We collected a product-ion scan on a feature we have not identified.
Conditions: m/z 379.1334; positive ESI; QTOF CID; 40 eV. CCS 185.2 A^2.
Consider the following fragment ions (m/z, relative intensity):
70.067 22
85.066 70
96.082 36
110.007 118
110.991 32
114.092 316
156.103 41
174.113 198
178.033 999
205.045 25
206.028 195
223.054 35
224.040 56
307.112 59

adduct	[M+H]+
precursor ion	C18H23N2O5S+
fragments	307.112 C15H19N2O3S+, 206.028 C10H8NO2S+, 178.033 C9H8NOS+, 174.113 C8H16NO3+, 156.103 C8H14NO2+, 114.092 C6H12NO+, 96.082 C6H10N+, 85.066 C5H9O+
formula	C18H22N2O5S
rdbe	9
smiles	Cc1oc(-c2cccs2)nc1CC(=O)N(CCC(=O)O)CC1CCCO1
